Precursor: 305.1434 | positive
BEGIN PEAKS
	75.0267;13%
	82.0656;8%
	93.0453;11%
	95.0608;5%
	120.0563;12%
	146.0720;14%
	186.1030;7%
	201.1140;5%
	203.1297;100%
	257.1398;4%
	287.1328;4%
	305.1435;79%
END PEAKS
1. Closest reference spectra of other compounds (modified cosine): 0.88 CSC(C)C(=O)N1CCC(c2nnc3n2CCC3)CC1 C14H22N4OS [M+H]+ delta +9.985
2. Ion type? [M+H]+
3. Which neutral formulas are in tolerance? C9H19F3N4O4 (+0.9 ppm), C15H20N4OS (+1.1 ppm), C12H18F6N2 (-4.3 ppm), C20H17FN2 (-4.8 ppm), C7H19ClF2N8O (+7.5 ppm); 32 CHNOPSFCl formulas within 10 ppm
4. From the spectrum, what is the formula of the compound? C15H20N4OS
5. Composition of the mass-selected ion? C15H21N4OS+
6. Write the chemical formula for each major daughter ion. 203.1297 C11H15N4+; 146.0720 C8H8N3+; 75.0267 C3H7S+
7. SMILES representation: CSC(C)C(=O)N1CCC(c2nnc3ccccn23)CC1
8. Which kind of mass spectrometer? Bruker timsTOF Pro 2
9. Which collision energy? 20/40/60 eV combined
10. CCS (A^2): 169.2
